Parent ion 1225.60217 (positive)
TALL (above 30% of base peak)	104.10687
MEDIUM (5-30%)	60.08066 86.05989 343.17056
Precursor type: [M]+. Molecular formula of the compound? C63H85N8O17+. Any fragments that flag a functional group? 104.10687 = choline; 60.08066 = protonated trimethylamine. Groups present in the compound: amide; lactam; phenol; alcohol; quaternary ammonium; benzene ring; pyrrolidine. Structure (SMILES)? CCCCCOc1ccc(-c2ccc(-c3ccc(C(=O)NC4CC(O)C(OCC[N+](C)(C)C)NC(=O)C5C(O)C(C)CN5C(=O)C(C(C)O)NC(=O)C(C(O)C(O)c5ccc(O)cc5)NC(=O)C5CC(O)CN5C(=O)C(C(C)O)NC4=O)cc3)cc2)cc1. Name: Rezafungin. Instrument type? Orbitrap ID-X. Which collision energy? NCE 45.
